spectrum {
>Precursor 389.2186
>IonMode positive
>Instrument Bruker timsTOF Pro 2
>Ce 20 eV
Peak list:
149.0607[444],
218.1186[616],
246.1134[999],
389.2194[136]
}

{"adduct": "[M+H]+", "neutral_mass": "388.2111", "formula": "C20H28N4O4", "groups": "amide, tertiary amine, benzene ring, piperazine, pyrrolidine", "name": "2-{4-[1-(2-ethoxybenzoyl)pyrrolidine-2-carbonyl]piperazin-1-yl}acetamide", "smiles": "C(C(N)=O)N1CCN(C(=O)C2CCCN2C(=O)c2ccccc2OCC)CC1"}
